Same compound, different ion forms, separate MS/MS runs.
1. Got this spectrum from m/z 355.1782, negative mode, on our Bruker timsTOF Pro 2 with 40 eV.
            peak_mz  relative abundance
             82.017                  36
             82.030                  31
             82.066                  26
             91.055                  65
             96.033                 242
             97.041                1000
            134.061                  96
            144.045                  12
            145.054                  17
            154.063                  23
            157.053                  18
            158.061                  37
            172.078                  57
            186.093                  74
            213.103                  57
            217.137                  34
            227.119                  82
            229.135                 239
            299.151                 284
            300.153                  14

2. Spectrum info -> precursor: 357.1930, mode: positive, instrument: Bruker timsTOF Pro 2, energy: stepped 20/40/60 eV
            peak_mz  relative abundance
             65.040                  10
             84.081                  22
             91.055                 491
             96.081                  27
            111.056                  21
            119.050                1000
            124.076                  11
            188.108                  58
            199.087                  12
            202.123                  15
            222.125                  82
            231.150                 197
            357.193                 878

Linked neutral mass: 356.1855 from 355.1782 as [M-H]-, 356.1857 from 357.1930 as [M+H]+
Question: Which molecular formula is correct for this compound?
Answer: C19H24N4O3
Question: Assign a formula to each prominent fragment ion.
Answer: from the [M-H]- precursor, 299.151 C16H19N4O2-; 229.135 C14H17N2O-; 134.061 C8H8NO-; 97.041 C4H5N2O-; 96.033 C4H4N2O-
Question: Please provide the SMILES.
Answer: Cc1cc(NC(=O)CN2CCC(NC(=O)c3ccccc3C)CC2)no1
Question: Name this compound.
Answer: 2-methyl-N-(1-{[(5-methyl-1,2-oxazol-3-yl)carbamoyl]methyl}piperidin-4-yl)benzamide
